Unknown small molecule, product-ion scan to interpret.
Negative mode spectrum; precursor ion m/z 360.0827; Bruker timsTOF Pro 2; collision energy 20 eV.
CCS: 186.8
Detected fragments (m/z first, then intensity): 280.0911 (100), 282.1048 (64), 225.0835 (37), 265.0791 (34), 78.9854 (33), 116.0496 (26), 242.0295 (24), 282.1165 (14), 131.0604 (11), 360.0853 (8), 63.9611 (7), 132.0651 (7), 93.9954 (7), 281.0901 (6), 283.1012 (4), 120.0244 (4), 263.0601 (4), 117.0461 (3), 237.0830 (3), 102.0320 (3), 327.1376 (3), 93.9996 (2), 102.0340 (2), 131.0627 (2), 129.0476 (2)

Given [M-H]-, one obtains M = 360.0827 + 1.0073 = 361.0900 Da.
Taking C17H16FN3O3S from the 110 candidates at 10 ppm (+0.9 ppm error, RDBE 11).
Interpreting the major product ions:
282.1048 C16H13FN3O-, loss of CH2O2S
265.0791 C16H10FN2O-, loss of CH5NO2S
242.0295 C10H9FNO3S-, loss of C7H6N2
225.0835 C14H10FN2-, loss of C3H5NO3S
131.0604 C8H7N2-, loss of C9H8FNO3S
116.0496 C8H6N-, loss of C9H9FN2O3S
78.9854 CH3O2S-, loss of C16H12FN3O
Fragment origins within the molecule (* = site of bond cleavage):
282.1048 *N(CC(=O)NCc1ccc(F)cc1)c1ccc(C#N)cc1
131.0604 *CN(*)c1ccc(C#N)cc1
78.9854 *S(C)(=O)=O
Everything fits CS(=O)(=O)N(CC(=O)NCc1ccc(F)cc1)c1ccc(C#N)cc1, a C17H16FN3O3S molecule.
